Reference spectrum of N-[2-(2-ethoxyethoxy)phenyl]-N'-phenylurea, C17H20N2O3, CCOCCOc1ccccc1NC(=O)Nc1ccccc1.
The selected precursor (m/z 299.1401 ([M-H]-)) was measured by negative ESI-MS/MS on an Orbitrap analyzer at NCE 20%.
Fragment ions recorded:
43.0185 (55, C2H3O-), 92.0500 (999, C6H6N-), 107.0371 (29, C6H5NO-), 108.0449 (392, C6H6NO-), 134.0605 (706, C8H8NO-), 180.1022 (332, C10H14NO2-)
